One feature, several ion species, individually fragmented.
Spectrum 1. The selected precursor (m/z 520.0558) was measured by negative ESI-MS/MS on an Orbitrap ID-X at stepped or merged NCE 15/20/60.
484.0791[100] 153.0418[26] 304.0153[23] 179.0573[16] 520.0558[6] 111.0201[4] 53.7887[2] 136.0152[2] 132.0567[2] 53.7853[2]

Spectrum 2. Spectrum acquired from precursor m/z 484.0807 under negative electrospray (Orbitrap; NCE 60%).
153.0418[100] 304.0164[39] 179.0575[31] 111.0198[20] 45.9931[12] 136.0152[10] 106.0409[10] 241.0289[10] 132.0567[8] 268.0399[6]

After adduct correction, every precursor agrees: 485.0864 from 520.0558 as [M+Cl]-; 485.0880 from 484.0807 as [M-H]-.
formula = C20H17Cl2N9O2
fragments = from the [M+Cl]- precursor, 484.0791 C20H16Cl2N9O2-; 304.0153 C13H8Cl2N5-; 179.0573 C7H7N4O2-; 153.0418 C5H5N4O2-
smiles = Nc1nc(NCCNc2ncc(-n3ccnc3)c(-c3ccc(Cl)cc3Cl)n2)ccc1[N+](=O)[O-]
